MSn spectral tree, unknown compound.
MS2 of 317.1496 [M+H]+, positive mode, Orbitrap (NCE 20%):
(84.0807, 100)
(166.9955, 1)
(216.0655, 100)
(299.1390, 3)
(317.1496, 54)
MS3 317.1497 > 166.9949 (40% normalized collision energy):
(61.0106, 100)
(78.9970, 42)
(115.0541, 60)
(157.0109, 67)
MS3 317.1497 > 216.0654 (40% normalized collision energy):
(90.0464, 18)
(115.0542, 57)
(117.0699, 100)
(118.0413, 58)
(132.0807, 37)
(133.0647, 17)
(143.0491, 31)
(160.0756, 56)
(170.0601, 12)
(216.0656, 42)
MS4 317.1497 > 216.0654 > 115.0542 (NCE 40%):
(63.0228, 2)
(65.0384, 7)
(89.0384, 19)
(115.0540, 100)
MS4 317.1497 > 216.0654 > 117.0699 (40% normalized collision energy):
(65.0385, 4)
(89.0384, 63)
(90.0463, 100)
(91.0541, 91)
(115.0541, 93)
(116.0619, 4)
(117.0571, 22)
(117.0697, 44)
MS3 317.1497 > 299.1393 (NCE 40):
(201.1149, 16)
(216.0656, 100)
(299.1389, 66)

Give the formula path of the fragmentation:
C17H21N2O4+ -(C5H11NO)-> C12H10NO3+ -(C3H3NO3)-> C9H7+
C17H21N2O4+ -(C5H11NO)-> C12H10NO3+ -(C3HNO3)-> C9H9+
C17H21N2O4+ -(H2O)-> C17H19N2O3+
- MolecularFormula: C17H20N2O4
- Any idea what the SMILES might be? O=C1CC(Cc2ccc(C(=O)N3CCCC3CO)cc2)C(=O)N1
